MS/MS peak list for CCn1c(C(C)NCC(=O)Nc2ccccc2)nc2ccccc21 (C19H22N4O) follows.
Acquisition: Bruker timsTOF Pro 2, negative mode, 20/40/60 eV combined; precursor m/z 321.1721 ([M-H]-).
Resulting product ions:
above 30% of base peak at m/z 92.0507 [C6H6N-], 117.0463 [C7H5N2-], 175.0881 [C10H11N2O-], 321.1729 [C19H21N4O-].
5-30% at m/z 134.0614 [C8H8NO-], 145.0771 [C9H9N2-].
below 5% at m/z 200.0827 [C11H10N3O-].
